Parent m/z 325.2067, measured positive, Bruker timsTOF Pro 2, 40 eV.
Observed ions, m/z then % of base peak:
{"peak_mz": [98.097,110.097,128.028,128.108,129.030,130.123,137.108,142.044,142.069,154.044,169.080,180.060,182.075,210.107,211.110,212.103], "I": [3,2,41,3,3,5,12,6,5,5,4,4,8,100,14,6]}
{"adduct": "[M+H]+", "formula": "C16H28N4OS", "groups": "tertiary amine, aniline nitrogen, piperidine, morpholine", "smiles": "Cc1nsc(N2CCC(CCN3CC(C)OC(C)C3)CC2)n1"}
